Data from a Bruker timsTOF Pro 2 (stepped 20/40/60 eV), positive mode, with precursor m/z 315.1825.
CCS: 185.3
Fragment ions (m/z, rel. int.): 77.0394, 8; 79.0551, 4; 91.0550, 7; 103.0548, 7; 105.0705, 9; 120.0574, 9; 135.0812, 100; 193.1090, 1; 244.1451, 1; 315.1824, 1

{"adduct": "[M+H]+", "neutral_mass": "314.1743", "formula": "C17H22N4O2", "rdbe": "9", "groups": "lactam, methoxy, secondary amine, benzene ring, pyrazole", "name": "3-{[(3-methoxy-4-methylphenyl)methyl]amino}-1-(1-methyl-1H-pyrazol-4-yl)pyrrolidin-2-one", "smiles": "Cn1cc(N2CCC(NCc3ccc(C)c(OC)c3)C2=O)cn1"}
